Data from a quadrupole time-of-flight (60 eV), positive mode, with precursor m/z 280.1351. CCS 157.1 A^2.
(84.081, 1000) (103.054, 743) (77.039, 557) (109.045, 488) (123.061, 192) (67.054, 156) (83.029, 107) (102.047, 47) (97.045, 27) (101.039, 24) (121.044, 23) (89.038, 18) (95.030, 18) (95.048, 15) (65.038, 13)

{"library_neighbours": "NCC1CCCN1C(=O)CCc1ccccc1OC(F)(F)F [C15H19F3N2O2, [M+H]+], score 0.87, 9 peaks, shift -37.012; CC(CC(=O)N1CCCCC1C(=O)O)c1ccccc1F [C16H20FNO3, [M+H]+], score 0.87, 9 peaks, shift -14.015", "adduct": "[M+H]+", "neutral_mass": "279.1271", "formula": "C15H18FNO3", "smiles": "O=C(CCc1ccccc1F)NC1(C(=O)O)CCCC1", "name": "1-[3-(2-fluorophenyl)propanamido]cyclopentane-1-carboxylic acid"}
